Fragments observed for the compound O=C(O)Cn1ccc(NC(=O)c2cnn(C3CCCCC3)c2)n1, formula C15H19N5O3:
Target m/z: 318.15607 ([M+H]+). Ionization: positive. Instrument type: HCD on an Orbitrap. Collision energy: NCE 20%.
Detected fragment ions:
S, above 30% of base peak	318.15592 [C15H20N5O3+], 236.07789 [C9H10N5O3+], 151.12292 [C9H15N2+]
M, 5-30%	69.04461 [C3H5N2+], 300.14557 [C15H18N5O2+]
W, below 5%	218.06722 [C9H8N5O2+], 177.10240 [C10H13N2O+]
